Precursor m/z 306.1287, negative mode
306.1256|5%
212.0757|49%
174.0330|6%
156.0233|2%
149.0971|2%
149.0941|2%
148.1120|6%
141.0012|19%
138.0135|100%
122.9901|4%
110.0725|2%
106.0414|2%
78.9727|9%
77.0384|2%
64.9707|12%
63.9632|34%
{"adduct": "[M-H]-", "neutral_mass": "307.1354", "formula": "C15H21N3O2S", "smiles": "c1ccc(C(C)(C)C)c(S(=O)(=O)NCc2cnn(C)c2)c1", "instrument": "Bruker timsTOF Pro 2", "collision_energy": "40 eV", "ccs": "173.8"}
